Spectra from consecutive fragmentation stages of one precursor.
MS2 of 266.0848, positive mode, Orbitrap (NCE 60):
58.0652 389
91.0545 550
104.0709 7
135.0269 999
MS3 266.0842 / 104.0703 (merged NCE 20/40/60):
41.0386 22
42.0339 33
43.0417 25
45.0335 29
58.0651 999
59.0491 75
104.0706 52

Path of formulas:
C13H16NO3S+, minus C9H6OS gives C4H10NO2+
Which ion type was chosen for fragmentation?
[M+H]+
Empirical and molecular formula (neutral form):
C13H15NO3S
What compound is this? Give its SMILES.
CC(C)(NC(=O)C1CSc2ccccc21)C(=O)O
